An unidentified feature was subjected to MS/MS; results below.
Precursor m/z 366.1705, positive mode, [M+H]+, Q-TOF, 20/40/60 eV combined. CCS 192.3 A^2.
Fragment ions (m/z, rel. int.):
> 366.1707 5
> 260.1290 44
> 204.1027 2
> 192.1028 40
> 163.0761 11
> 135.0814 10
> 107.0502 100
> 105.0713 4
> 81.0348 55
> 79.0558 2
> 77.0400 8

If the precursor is [M+H]+, then M = 366.1705 - 1.0073 = 365.1632 Da.
Considering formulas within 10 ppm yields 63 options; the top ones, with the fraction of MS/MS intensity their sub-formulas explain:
C15H23N7O2S -0.5 ppm, 100%
C22H23NO4 +1.4 ppm, 100%
C19H24FNO5 -1.7 ppm, 100%
C12H21F2N7O4 +2.5 ppm, 100%
Candidate C22H23NO4 preferred (+1.4 ppm, RDBE 12); candidates such as C15H23N7O2S achieve the same coverage only with more heteroatom kinds.
Fragments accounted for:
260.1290 C15H18NO3+, loss of C7H6O
192.1028 C11H14NO2+, loss of C11H10O2
163.0761 C10H11O2+, loss of C12H13NO2
135.0814 C9H11O+, loss of C13H13NO3
107.0502 C7H7O+, loss of C15H17NO3; hydroxybenzyl
105.0713 C8H9+, loss of C14H15NO4
81.0348 C5H5O+, loss of C17H19NO3
77.0400 C6H5+, loss of C16H19NO4; phenyl
Substructure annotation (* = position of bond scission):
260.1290 *N(Cc1ccco1)C(=O)COc1cc(C)ccc1C
163.0761 *C(=O)COc1cc(C)ccc1C
135.0814 *COc1cc(C)ccc1C
107.0502 *Cc1ccc(O)cc1
Name: 2-(2,5-dimethylphenoxy)-N-[(furan-2-yl)methyl]-N-[(4-hydroxyphenyl)methyl]acetamide; Formula: C22H23NO4; SMILES: Cc1ccc(C)c(OCC(=O)N(Cc2ccc(O)cc2)Cc2ccco2)c1
